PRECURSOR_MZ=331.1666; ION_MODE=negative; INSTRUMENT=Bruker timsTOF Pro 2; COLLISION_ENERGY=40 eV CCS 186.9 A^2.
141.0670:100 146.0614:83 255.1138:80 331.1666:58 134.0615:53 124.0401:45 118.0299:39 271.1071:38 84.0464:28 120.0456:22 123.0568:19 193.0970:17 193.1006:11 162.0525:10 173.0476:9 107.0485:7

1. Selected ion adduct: [M-H]-
2. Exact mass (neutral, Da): 332.1736
3. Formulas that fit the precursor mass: C18H30ClFS (-0.6 ppm), C18H24N2O4 (+0.8 ppm), C16H29O5P (-4.2 ppm), C14H20N8O2 (+8.9 ppm); 35 CHNOPSFCl formulas within 10 ppm
4. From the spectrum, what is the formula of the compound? C18H24N2O4
5. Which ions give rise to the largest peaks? 271.1071 C15H15N2O3-; 255.1138 C15H15N2O2-; 146.0614 C9H8NO-; 141.0670 C6H9N2O2-; 134.0615 C8H8NO-; 124.0401 C6H6NO2-; 120.0456 C7H6NO-; 84.0464 C4H6NO-
6. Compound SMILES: COc1ccc(C2(NC(=O)CNC(=O)C3CC3)CCOCC2)cc1
